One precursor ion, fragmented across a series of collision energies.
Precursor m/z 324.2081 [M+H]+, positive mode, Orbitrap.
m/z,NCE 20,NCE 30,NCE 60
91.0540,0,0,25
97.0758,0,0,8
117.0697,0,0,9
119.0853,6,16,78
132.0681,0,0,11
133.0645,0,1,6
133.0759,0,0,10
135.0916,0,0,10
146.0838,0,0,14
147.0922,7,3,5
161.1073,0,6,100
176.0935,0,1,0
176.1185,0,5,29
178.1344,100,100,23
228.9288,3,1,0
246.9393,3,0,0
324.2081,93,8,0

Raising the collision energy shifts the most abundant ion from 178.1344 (C10H16N3+) to 161.1073 (C10H13N2+).
Write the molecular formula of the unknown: C20H25N3O. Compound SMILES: CCc1ccc(CC(=O)N2CCC(c3nccc(C)n3)CC2)cc1. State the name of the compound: 2-(4-ethylphenyl)-1-[4-(4-methylpyrimidin-2-yl)piperidin-1-yl]ethan-1-one.
